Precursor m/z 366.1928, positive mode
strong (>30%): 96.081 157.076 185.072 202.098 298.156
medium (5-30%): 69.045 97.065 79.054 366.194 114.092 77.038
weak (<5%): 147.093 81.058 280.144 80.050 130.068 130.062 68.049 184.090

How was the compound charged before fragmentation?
[M+H]+
Which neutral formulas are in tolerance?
C11H25FN9O2P (+0.7 ppm), C20H23N5O2 (+1.0 ppm), C16H28FNO7 (+1.5 ppm), C15H29FN3O4P (-6.7 ppm), C20H28FNO2S (+8.3 ppm); 41 CHNOPSFCl formulas within 10 ppm
What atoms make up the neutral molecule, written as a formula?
C20H23N5O2
Putative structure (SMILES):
O=C(Cc1ccc(-n2ccnc2)cc1)NC1CC(Cn2ccnc2)CC1O
What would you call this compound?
rac-N-[(1R,2R)-2-hydroxy-4-[(1H-imidazol-1-yl)methyl]cyclopentyl]-2-[4-(1H-imidazol-1-yl)phenyl]acetamide
MS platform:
Bruker timsTOF Pro 2
Energy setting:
40 eV
Collision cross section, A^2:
183.6
